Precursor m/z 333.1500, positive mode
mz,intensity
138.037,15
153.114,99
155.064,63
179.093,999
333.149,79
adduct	[M+H]+
neutral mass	332.1419
formula	C15H20N6OS
fragments	179.093 C8H11N4O+; 155.064 C7H11N2S+; 153.114 C7H13N4+
groups	urea, thiazole
smiles	O=C(NCCc1nnc2n1CCC2)NCc1csc(C2CC2)n1
instrument	Bruker timsTOF Pro 2
collision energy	20 eV
ccs	179.3
